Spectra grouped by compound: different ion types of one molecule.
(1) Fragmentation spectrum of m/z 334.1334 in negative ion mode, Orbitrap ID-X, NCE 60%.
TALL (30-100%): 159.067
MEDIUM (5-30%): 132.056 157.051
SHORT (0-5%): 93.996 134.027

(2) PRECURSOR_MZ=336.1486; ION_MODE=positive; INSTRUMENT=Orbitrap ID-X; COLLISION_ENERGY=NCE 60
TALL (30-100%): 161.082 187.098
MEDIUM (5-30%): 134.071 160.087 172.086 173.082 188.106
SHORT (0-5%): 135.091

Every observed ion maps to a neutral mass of 335.1407 from 334.1334 as [M-H]-; 335.1413 from 336.1486 as [M+H]+.
Q: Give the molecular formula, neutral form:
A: C15H21N5O2S
Q: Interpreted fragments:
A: from the [M-H]- precursor, 159.067 C8H7N4-, 157.051 C8H5N4-, 134.027 C4H8NO2S-, 132.056 C7H6N3-, 93.996 CH4NO2S-
Q: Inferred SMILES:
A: C1C(CN(C)S(=O)(=O)C2CC2)CN1c1ncnc2cc(C)[nH]c12
Q: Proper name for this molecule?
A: N-methyl-N-[(1-{6-methyl-5H-pyrrolo[3,2-d]pyrimidin-4-yl}azetidin-3-yl)methyl]cyclopropanesulfonamide
